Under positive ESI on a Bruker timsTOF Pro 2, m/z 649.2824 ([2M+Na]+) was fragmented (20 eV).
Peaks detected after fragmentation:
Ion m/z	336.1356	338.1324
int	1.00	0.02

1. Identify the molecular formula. C14H23N3O3S
2. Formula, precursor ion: C28H46N6NaO6S2+
